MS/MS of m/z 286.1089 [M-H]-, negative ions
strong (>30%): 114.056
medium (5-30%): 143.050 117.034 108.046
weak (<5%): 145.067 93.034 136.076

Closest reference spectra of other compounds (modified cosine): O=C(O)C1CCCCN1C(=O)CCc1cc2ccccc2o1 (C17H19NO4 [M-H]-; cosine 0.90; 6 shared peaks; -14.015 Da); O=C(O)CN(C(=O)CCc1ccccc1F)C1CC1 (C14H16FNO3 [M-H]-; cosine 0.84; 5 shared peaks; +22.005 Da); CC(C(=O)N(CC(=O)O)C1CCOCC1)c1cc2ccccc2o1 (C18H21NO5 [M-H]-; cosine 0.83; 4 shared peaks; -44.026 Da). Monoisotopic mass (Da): 287.1158. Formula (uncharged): C16H17NO4. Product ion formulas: 145.067 C10H9O-; 143.050 C10H7O-; 117.034 C8H5O-; 114.056 C5H8NO2-; 108.046 C6H6NO-; 93.034 C6H5O-. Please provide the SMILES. O=C(O)C1CCCN1C(=O)CCc1cc2ccccc2o1. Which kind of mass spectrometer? Bruker timsTOF Pro 2. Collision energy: 60 eV. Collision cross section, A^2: 172.7.
